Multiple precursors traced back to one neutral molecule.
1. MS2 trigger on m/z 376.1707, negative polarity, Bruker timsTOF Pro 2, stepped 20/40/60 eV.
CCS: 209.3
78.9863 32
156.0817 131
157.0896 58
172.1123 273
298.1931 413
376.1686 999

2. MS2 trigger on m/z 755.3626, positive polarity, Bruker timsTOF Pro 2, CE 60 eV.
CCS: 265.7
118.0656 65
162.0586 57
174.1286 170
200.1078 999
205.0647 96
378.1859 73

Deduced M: 377.1780 from 376.1707 as [M-H]-, 377.1777 from 755.3626 as [2M+H]+.
formula: C19H27N3O3S
fragments: from the [2M+H]+ precursor, 200.1078 C13H14NO+, 174.1286 C12H16N+, 162.0586 C6H12NO2S+, 118.0656 C8H8N+
name: 6-tert-butyl-N-(1-methanesulfonylpiperidin-3-yl)-1H-indole-2-carboxamide
smiles: CC(C)(C)c1ccc2cc(C(=O)NC3CCCN(S(C)(=O)=O)C3)[nH]c2c1
